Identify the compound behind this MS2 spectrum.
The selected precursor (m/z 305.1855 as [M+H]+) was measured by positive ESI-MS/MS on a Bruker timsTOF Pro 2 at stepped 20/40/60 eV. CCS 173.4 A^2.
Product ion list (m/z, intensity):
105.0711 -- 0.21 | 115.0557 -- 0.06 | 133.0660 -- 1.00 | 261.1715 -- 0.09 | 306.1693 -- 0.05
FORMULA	C17H24N2O3
GROUPS	amide; methoxy; tertiary amine; benzene ring; pyrrolidine
SMILES	CNC(=O)C1(COC)CCCN1Cc1ccc2c(c1)CCO2
